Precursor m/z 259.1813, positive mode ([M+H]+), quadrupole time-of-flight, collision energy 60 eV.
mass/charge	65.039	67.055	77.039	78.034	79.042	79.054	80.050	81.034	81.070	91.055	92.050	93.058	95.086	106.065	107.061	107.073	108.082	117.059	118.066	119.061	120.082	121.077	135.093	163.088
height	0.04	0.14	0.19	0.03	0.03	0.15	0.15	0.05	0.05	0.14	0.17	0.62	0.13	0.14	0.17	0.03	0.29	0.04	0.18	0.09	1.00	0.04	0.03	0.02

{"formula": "C16H22N2O", "smiles": "CCc1cnccc1CNC(=O)C1C2CCCCC21"}
